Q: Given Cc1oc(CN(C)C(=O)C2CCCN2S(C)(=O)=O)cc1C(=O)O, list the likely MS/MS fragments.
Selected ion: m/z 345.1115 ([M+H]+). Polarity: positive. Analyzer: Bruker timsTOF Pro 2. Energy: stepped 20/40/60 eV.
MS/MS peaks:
Ion m/z,Rel. Int.
79.0191,5.4
93.0339,3.0
121.0292,42.3
139.0397,100.0
148.0432,11.4
207.0807,8.4
327.1038,4.3
